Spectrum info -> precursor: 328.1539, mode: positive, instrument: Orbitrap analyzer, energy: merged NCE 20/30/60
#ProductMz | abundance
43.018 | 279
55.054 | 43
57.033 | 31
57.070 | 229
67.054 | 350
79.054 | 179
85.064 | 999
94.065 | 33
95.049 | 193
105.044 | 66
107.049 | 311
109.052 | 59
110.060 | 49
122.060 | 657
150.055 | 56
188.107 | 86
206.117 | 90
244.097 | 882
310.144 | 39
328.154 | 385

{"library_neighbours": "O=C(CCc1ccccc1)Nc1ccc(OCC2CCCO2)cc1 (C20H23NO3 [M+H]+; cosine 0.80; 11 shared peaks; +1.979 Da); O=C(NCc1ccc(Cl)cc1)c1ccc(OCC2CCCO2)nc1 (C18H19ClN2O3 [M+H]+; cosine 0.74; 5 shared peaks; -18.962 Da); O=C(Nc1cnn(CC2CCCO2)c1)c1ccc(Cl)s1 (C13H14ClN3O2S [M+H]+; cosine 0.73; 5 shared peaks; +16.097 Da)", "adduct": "[M+H]+", "candidate_formulas": "C17H23F2NOS (-0.7 ppm), C19H21NO4 (-1.3 ppm), C14H30ClNOS2 (+2.7 ppm); 22 CHNOPSFCl formulas within 5 ppm", "formula": "C19H21NO4", "fragments": "244.097 C14H14NO3+; 122.060 C7H8NO+; 85.064 C5H9O+", "diagnostic_ions": "57.070 = butyl cation", "smiles": "O=C(COc1ccccc1)Nc1cccc(OCC2CCCO2)c1"}
